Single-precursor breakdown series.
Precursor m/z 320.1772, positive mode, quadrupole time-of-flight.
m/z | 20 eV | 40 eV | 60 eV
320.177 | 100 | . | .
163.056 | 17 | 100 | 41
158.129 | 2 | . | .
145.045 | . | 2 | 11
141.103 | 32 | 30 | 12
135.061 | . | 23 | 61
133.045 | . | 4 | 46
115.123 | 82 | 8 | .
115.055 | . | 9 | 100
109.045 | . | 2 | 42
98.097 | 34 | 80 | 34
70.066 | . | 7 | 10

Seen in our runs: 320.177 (C17H23FN3O2+) tops the low-energy scan, 115.055 (C9H7+) tops the high-energy scan.
Q: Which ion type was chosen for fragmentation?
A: [M+H]+
Q: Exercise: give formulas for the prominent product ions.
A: 163.056 C10H8FO+, 145.045 C10H6F+, 141.103 C7H13N2O+, 135.061 C9H8F+, 133.045 C9H6F+, 115.123 C6H15N2+, 115.055 C9H7+, 109.045 C7H6F+
Q: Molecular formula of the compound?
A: C17H22FN3O2
Q: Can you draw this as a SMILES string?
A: CC(NC(=O)NC1CCN(C)CC1)c1cc2cc(F)ccc2o1
